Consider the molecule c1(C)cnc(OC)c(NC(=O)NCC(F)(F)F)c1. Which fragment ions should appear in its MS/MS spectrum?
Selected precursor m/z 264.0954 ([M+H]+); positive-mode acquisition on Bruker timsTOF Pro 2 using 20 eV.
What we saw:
MZ: [124.063,139.087,150.043,165.066,264.096]
h: [12,13,4,100,67]
annotation: ["C6H8N2O+","C7H11N2O+","C7H6N2O2+","C8H9N2O2+","C10H13F3N3O2+"]
Ion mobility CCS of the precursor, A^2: 158.6
